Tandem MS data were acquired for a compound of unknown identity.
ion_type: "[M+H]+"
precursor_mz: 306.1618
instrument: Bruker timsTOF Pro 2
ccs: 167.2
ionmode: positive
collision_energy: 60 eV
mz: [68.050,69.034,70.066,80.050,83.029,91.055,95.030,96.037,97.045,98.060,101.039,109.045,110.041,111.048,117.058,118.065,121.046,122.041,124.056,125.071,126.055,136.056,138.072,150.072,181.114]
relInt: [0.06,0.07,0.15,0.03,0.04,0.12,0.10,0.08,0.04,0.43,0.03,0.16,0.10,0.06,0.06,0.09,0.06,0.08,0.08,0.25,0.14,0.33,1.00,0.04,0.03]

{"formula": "C16H20FN3O2", "smiles": "O=C1C(C(=O)N2CCN(c3ccc(F)cc3)CC2)CCN1C"}
